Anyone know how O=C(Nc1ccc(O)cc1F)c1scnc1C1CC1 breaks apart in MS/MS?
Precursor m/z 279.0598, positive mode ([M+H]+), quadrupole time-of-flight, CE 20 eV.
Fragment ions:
(152.017,1.000), (279.061,0.632), (124.022,0.189), (97.011,0.049)
Collision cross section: 166.0
